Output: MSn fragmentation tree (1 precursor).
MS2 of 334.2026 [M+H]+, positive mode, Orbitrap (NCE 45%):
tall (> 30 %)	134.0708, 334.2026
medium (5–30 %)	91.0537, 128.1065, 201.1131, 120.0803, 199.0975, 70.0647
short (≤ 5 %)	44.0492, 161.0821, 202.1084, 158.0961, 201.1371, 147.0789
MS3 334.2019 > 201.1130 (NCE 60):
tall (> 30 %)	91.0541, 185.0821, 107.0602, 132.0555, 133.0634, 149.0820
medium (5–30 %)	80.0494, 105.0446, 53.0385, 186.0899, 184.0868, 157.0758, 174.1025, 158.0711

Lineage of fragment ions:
C20H24N5+ -(C9H11N)-> C11H13N4+
Best-fit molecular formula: C20H23N5
Enter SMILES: C12CN(Cc3ccccc3)CC1CN(c1ncnc3cc(C)[nH]c13)C2
